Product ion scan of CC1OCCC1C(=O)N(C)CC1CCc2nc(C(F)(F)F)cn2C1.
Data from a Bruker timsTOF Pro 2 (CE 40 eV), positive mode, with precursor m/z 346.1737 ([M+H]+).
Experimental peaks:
+++ (30-100%): m/z 183.074	201.065	203.080 [C9H10F3N2+]
++ (5-30%): m/z 163.049 [C6H6F3N2+]	165.083 [C9H10FN2+]	171.074	189.065	234.122 [C10H15F3N3+]	286.156 [C16H20N3O2+]	306.161 [C16H21FN3O2+]	326.168 [C16H22F2N3O2+]	346.174 [C16H23F3N3O2+]
CCS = 171.4
